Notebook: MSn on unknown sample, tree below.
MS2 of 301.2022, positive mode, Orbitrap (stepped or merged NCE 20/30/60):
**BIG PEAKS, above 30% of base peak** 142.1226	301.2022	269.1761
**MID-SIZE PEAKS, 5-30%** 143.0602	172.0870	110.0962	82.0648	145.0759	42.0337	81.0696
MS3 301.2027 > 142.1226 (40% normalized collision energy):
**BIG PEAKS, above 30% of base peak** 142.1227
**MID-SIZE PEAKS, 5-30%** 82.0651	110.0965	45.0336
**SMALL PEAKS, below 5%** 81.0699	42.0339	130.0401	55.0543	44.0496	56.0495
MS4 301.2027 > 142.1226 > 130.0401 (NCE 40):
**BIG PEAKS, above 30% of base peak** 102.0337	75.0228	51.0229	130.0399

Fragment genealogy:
C17H25N4O+ -(C9H9N3)-> C8H16NO+
Ion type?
[M+H]+
Which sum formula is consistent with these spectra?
C17H24N4O
Suggested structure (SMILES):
C1CC(CNc2nc3ccccc3nc2C)(COC)CCN1
